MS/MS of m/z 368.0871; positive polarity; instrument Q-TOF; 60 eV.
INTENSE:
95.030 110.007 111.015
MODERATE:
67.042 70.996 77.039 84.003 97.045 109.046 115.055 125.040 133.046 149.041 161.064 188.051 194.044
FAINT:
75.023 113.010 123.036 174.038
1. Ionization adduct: [M+H]+
2. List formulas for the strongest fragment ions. 194.044 C10H9FNS+; 125.040 C7H6FO+; 109.046 C7H6F+; 97.045 C6H6F+; 95.030 C6H4F+; 77.039 C6H5+; 75.023 C6H3+
3. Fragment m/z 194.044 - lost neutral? C9H6N2O2
4. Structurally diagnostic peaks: 109.046 = fluorobenzyl; 77.039 = phenyl
5. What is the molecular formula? C19H14FN3O2S
6. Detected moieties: benzene ring, thiazole, pyrimidine, aryl fluoride
7. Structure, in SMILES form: O=c1c2ccccc2ncn1Cc1csc(COc2ccc(F)cc2)n1
8. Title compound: 3-({2-[(4-fluorophenoxy)methyl]-1,3-thiazol-4-yl}methyl)-3,4-dihydroquinazolin-4-one
